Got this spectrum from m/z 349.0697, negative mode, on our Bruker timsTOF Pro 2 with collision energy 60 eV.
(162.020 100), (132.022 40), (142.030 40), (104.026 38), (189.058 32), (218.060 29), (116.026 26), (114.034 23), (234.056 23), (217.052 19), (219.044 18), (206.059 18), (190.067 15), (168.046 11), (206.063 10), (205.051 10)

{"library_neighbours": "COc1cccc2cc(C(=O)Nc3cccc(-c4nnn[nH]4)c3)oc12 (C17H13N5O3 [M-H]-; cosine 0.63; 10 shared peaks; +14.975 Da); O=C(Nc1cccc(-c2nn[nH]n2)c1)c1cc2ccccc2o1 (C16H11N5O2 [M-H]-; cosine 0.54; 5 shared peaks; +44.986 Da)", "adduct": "[M-H]-", "formula": "C16H10N6O4", "smiles": "n1nnc(-c2cccc(NC(=O)c3cc4cc([N+](=O)[O-])ccc4o3)c2)[nH]1"}
